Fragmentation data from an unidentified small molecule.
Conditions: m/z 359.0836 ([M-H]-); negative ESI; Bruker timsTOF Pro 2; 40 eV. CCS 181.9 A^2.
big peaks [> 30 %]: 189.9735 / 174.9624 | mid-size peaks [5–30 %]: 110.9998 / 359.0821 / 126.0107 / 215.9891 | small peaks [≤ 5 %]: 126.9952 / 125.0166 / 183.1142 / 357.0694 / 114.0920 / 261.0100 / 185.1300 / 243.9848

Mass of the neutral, [M-H]- basis: 359.0836 + 1.0073 = 360.0909 Da
Of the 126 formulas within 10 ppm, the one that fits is C15H21ClN2O4S (-0.5 ppm, RDBE 6).
Breaking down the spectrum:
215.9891 C8H7ClNO2S-, loss of C7H13NO2
189.9735 C6H5ClNO2S-, loss of C9H15NO2
174.9624 C6H4ClO2S-, loss of C9H16N2O2
110.9998 C6H4Cl-, loss of C9H16N2O4S
Fragment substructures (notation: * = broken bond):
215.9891 *C(C)NS(=O)(=O)c1ccc(Cl)cc1
189.9735 *NS(=O)(=O)c1ccc(Cl)cc1
174.9624 *S(=O)(=O)c1ccc(Cl)cc1
110.9998 *c1ccc(Cl)cc1
Record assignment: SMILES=Clc1ccc(S(=O)(=O)NC(C)C(=O)NC(C)C2(CO)CC2)cc1; formula=C15H21ClN2O4S
